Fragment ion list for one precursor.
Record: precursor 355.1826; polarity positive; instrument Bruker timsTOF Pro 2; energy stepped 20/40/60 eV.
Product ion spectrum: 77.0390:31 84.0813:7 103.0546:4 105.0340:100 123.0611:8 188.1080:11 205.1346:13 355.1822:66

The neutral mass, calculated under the [M+H]+ assumption, is 355.1826 - 1.0073 = 354.1753 Da.
With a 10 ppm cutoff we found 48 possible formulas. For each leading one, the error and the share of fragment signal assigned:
C18H24F2N2O3 -0.5 ppm, 100%
C14H23FN8S +0.8 ppm, 100%
C21H23FN2O2 +2.7 ppm, 100%
C13H22N8O4 -3.0 ppm, 100%
C16H24ClFN6 +5.1 ppm, 100%
Both C21H23FN2O2 and C13H22N8O4 annotate the same product ions, yet the formula is C21H23FN2O2 (+2.7 ppm, RDBE 11).
Reading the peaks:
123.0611 C8H8F+, loss of C13H16N2O2
105.0340 C7H5O+, loss of C14H19FN2O; benzoyl
103.0546 C8H7+, loss of C13H17FN2O2
84.0813 C5H10N+, loss of C16H14FNO2; tetrahydropyridinium (piperidine type)
77.0390 C6H5+, loss of C15H19FN2O2; phenyl
Identified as c1(F)cccc(C(C)C(=O)NC2CCN(C(=O)c3ccccc3)CC2)c1 (molecular formula C21H23FN2O2).
